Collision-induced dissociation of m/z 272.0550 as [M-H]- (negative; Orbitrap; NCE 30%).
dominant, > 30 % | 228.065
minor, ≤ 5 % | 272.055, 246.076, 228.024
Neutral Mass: 273.0613
Candidate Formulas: C8H12N5O4P (-1.5 ppm), C12H10F3NO3 (+3.7 ppm), C12H13F2NO2S (-4.5 ppm); 16 CHNOPSFCl formulas within 5 ppm
Formula: C12H10F3NO3
Neutral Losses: CO2 (carbon dioxide) to 228.065
Smiles: O=C(O)c1cc(N2CCCC2=O)cc(C(F)(F)F)c1
